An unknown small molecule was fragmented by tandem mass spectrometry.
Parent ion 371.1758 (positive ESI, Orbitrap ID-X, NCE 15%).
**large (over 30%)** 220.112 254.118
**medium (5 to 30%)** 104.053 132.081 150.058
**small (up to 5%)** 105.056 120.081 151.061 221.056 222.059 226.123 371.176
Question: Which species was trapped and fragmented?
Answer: [M+H]+
Question: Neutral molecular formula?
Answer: C24H22N2O2
Question: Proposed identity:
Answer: N-[2-(1H-indol-3-yl)-2-phenylethyl]-2-phenoxyacetamide
Question: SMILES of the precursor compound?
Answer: O=C(COc1ccccc1)NCC(c1ccccc1)c1c[nH]c2ccccc12
